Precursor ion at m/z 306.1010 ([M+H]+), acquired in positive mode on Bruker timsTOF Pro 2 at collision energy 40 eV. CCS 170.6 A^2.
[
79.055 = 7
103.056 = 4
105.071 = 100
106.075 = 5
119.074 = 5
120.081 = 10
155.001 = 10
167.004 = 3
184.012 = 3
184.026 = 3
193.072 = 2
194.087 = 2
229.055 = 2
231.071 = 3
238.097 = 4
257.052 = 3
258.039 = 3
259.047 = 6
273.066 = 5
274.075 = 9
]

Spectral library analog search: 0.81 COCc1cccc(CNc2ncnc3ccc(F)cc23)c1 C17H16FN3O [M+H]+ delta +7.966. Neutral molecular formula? C15H16ClN3O2. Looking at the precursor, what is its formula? C15H17ClN3O2+. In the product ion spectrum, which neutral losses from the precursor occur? CH4O (methanol) to 274.075. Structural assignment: COCc1cccc(CNc2ncc(C(N)=O)cc2Cl)c1.
